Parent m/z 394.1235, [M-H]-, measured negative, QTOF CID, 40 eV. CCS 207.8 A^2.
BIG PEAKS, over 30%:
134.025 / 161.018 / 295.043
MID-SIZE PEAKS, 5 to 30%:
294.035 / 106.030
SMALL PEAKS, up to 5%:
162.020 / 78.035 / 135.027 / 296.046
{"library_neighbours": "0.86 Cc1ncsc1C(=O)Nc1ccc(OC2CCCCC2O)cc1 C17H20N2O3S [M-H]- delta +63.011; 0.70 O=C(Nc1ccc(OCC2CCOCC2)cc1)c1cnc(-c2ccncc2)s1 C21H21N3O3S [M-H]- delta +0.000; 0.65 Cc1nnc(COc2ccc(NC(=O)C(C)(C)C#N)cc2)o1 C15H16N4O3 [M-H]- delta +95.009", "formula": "C21H21N3O3S", "rdbe": "13", "smiles": "O=C(Nc1ccc(OC2CCCCC2O)cc1)c1cnc(-c2ccncc2)s1"}
